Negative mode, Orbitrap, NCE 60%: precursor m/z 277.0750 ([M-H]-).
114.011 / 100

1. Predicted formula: C14H15ClN2O2
2. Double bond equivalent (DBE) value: 8
3. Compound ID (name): 4-chloro-N-[4-(2-hydroxyethyl)phenyl]-1-methyl-1H-pyrrole-2-carboxamide
4. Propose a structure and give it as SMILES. Cn1cc(Cl)cc1C(=O)Nc1ccc(CCO)cc1
